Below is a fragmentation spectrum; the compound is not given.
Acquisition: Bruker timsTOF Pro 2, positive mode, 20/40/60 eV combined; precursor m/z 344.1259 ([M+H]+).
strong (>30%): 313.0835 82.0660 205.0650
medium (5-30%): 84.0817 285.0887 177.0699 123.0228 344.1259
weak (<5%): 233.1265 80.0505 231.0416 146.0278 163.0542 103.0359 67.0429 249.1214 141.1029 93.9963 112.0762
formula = C12H20F3N3O3S
smiles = C1(NC(=O)C2CCN(S(=O)(=O)NC)CC2)(C(F)(F)F)CCC1
